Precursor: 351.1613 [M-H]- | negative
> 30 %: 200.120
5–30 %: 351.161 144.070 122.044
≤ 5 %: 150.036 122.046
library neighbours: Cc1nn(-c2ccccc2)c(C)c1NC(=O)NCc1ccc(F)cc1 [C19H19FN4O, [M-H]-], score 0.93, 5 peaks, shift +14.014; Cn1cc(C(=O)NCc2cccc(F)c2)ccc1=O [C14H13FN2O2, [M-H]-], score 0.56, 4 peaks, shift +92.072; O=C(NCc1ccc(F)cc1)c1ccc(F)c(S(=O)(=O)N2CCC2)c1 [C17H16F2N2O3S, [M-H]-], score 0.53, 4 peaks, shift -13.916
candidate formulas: C20H21FN4O (-3.9 ppm), C16H25N4O3P (+6.1 ppm), C17H33ClOS2 (+6.9 ppm), C16H33O2PS2 (+7.4 ppm); 58 CHNOPSFCl formulas within 10 ppm
formula: C20H21FN4O
name: 3-[3,5-dimethyl-1-(4-methylphenyl)-1H-pyrazol-4-yl]-1-[(4-fluorophenyl)methyl]urea
smiles: Cc1ccc(-n2nc(C)c(NC(=O)NCc3ccc(F)cc3)c2C)cc1
instrument: Bruker timsTOF Pro 2
collision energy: 20/40/60 eV combined
ccs: 196.0
